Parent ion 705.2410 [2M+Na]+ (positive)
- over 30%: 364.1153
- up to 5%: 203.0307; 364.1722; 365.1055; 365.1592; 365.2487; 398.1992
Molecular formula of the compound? C19H19NO5. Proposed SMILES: Cc1cccc(C(CC(=O)O)NC(=O)C2COc3ccccc3O2)c1. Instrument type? Bruker timsTOF Pro 2. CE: stepped 20/40/60 eV. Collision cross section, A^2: 267.9.
